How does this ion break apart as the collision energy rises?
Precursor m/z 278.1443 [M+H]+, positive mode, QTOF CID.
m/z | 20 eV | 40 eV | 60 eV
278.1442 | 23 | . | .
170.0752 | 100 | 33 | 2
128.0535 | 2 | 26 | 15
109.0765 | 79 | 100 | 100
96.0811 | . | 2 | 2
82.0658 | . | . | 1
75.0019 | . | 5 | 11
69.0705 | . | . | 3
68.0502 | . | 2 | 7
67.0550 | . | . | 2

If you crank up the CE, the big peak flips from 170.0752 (C7H12N3S+) to 109.0765 (C6H9N2+).
Question: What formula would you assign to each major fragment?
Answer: 170.0752 C7H12N3S+, 109.0765 C6H9N2+
Question: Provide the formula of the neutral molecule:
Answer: C13H19N5S
Question: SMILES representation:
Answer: C1CCC(c2nsc(NCc3nc(C)c(C)[nH]3)n2)C1
Question: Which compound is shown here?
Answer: 3-cyclopentyl-N-[(4,5-dimethyl-1H-imidazol-2-yl)methyl]-1,2,4-thiadiazol-5-amine
